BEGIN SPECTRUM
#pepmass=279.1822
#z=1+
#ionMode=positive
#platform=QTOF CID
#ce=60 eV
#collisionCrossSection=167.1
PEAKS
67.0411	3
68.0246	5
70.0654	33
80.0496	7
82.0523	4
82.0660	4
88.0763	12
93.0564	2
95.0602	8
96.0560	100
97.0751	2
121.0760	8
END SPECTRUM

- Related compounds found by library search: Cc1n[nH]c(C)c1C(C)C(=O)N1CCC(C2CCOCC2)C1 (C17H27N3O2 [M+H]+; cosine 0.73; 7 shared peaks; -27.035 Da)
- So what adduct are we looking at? [M+H]+
- Possible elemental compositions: C14H22N4O2 (+2.3 ppm), C12H27N2O3P (-3.6 ppm), C13H27ClN2O2 (-4.3 ppm); 8 CHNOPSFCl formulas within 10 ppm
- What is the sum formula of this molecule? C14H22N4O2
- Parent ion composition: C14H23N4O2+
- Fragment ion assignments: 121.0760 C7H9N2+, 96.0560 C4H6N3+, 88.0763 C4H10NO+, 82.0660 C5H8N+, 80.0496 C5H6N+, 70.0654 C4H8N+, 68.0246 C2H2N3+
- SMILES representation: CCC(C(=O)O)N1CCc2nnn(C3CC(C)C3)c2C1
- Exam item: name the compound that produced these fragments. 2-[3-(3-methylcyclobutyl)-3H,4H,5H,6H,7H-[1,2,3]triazolo[4,5-c]pyridin-5-yl]butanoic acid
